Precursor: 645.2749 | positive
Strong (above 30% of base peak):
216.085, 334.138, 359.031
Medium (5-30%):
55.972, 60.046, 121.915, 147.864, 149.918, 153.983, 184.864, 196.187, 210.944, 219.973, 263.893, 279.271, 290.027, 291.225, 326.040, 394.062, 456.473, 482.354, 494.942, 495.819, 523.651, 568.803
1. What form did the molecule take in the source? [2M+Na]+
2. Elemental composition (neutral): C18H18FN3O
3. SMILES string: Cc1ccc(F)cc1NC(=O)C(C)Cn1ncc2ccccc21
4. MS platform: Bruker timsTOF Pro 2
5. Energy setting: 40 eV
6. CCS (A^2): 231.5
